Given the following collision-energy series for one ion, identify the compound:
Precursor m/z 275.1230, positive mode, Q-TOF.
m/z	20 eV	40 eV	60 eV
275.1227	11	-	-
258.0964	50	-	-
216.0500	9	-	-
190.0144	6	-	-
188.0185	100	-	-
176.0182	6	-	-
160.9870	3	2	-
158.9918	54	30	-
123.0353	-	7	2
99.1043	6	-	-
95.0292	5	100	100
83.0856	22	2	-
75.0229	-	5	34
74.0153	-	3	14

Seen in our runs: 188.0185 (C7H7FNO2S+) tops the low-energy scan, 95.0292 (C6H4F+) tops the high-energy scan.
1. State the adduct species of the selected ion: [M+H]+
2. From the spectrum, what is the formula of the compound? C12H19FN2O2S
3. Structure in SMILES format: CCC(N)(CC)CNS(=O)(=O)c1ccc(F)cc1
4. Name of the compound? N-(2-amino-2-ethylbutyl)-4-fluorobenzene-1-sulfonamide
